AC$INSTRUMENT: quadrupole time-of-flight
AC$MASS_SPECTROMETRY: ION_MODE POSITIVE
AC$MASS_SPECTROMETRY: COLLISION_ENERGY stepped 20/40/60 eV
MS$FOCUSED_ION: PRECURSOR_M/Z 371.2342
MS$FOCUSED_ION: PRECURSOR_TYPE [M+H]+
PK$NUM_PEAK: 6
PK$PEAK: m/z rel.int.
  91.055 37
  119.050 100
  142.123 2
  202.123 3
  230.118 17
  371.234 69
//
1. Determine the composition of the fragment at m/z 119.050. C8H7O+
2. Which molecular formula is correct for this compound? C22H30N2O3
3. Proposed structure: Cc1ccc(C(=O)N2CCCC(C(=O)N3CCC(C4CCOC4)C3)C2)cc1
4. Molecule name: 1-(4-methylbenzoyl)-3-[3-(oxolan-3-yl)pyrrolidine-1-carbonyl]piperidine
